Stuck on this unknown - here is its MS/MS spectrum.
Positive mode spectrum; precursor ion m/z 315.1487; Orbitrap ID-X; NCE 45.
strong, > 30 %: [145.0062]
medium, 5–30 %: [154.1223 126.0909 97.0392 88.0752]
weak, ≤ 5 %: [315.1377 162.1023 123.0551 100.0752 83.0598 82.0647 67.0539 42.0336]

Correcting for [M+H]+, the parent compound comes out at 315.1487 - 1.0073 = 314.1414 Da.
Note: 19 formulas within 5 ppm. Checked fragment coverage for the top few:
C13H22N4O3S +0.5 ppm, 100%
C12H24ClFN2O4 +1.8 ppm, 78%
C11H24FN2O5P +2.3 ppm, 92%
C10H20F2N4O5 +4.0 ppm, 92%
In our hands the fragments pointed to C13H22N4O3S: +0.5 ppm, RDBE 5.
Given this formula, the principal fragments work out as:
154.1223 C9H16NO+, loss of C4H7N3O2S
145.0062 C4H5N2O2S+, loss of C9H18N2O
126.0909 C7H12NO+, loss of C6H11N3O2S
88.0752 C4H10NO+, loss of C9H13N3O2S
67.0539 C5H7+, loss of C8H16N4O3S
Fragment-to-structure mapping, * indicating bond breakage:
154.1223 *CC1(N2CCOCC2)CCC1
145.0062 *S(=O)(=O)c1cnn(C)c1
88.0752 *N1CCOCC1
67.0539 *CC1(*)CCC1
What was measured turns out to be Cn1cc(S(=O)(=O)NCC2(N3CCOCC3)CCC2)cn1, i.e. C13H22N4O3S.
